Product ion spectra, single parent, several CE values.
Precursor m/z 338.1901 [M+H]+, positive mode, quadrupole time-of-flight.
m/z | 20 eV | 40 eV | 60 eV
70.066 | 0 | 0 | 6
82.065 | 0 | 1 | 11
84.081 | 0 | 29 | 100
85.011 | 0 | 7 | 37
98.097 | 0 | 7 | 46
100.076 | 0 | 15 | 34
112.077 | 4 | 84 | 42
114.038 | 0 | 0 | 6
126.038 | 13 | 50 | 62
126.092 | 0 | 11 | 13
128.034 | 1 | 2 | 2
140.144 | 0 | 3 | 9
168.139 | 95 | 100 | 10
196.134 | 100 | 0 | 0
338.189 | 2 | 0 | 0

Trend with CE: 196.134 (C11H18NO2+) dominant early, 84.081 (C5H10N+) dominant late.
1. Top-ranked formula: C17H27N3O2S
2. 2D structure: s1c(C)nc(C)c1CNC(=O)C(CC(C)C)N1CCCCC1=O
